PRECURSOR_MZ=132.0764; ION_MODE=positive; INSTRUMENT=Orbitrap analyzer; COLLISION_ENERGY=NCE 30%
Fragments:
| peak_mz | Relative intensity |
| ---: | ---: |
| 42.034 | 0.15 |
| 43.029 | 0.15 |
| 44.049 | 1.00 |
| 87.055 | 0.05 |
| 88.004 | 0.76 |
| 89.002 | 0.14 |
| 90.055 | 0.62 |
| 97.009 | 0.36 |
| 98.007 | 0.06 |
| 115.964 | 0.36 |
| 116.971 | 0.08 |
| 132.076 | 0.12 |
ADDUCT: [M+H]+
CANDIDATE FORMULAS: C4H9N3O2 (-2.7 ppm)
FORMULA: C4H9N3O2
RDBE: 2
CLASS: Carboxylic acids and derivatives / Amino acids, peptides, and analogues
NP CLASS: Amino acids and Peptides / Small peptides
SMILES: CN(CC(=O)O)C(=N)N
NAME: creatine
